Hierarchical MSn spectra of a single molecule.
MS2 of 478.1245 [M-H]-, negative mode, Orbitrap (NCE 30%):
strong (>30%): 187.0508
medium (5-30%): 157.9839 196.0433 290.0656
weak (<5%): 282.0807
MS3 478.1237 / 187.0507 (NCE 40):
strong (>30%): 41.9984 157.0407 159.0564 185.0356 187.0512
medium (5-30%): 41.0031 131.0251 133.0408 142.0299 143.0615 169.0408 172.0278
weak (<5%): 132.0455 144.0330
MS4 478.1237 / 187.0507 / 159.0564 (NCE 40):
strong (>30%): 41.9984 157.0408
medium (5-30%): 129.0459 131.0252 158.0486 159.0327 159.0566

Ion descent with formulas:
C25H21FN3O4S-, minus C15H14FNO2S gives C10H7N2O2-, minus CO gives C9H7N2O-
Q: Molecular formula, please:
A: C25H22FN3O4S
Q: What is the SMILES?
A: CC1Cc2ccccc2N1S(=O)(=O)c1ccc(F)c(C(=O)Nc2ccc3c(c2)CCC(=O)N3)c1
